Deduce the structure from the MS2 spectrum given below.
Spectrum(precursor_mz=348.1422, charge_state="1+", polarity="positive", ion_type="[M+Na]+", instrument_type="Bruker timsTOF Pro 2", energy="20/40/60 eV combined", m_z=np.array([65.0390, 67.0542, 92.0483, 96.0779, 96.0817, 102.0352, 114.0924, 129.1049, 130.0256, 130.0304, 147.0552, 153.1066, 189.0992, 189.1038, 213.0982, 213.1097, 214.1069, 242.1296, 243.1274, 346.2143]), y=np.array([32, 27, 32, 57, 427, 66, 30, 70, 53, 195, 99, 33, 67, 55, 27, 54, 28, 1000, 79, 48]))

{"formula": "C17H19N5O2", "smiles": "Cc1nc(CN2CCCC(NC(=O)c3cccc(C#N)c3)C2)no1"}
